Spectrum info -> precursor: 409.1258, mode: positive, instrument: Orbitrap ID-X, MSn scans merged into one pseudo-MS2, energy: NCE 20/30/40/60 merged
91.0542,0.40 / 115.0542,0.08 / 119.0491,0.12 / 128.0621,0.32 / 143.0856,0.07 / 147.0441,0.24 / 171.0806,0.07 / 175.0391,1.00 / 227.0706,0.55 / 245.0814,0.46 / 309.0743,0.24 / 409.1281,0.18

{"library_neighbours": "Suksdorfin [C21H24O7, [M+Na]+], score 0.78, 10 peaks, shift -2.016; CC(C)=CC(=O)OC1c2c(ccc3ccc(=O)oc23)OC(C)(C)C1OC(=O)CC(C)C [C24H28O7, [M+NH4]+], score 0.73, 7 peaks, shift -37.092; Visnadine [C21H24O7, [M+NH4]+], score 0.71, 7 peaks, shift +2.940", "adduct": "[M+Na]+", "neutral_mass": "386.1366", "candidate_formulas": "C21H22O7 (+0.1 ppm), C13H28FN4O2PS2 (-2.5 ppm), C14H28ClFN4OS2 (-2.9 ppm), C22H23FO3S (+3.6 ppm), C14H19FN6O6 (+4.1 ppm); 64 CHNOPSFCl formulas within 5 ppm", "formula": "C21H22O7", "precursor_ion": "C21H22NaO7+", "fragments": "309.0743 C16H14NaO5+; 245.0814 C14H13O4+; 227.0706 C14H11O3+; 175.0391 C10H7O3+; 147.0441 C9H7O2+; 119.0491 C8H7O+; 115.0542 C9H7+; 91.0542 C7H7+", "class": "Pyranocoumarins", "smiles": "CC=C(C)C(=O)OC1c2c(ccc3ccc(=O)oc23)OC(C)(C)C1OC(C)=O", "name": "Pteryxin"}
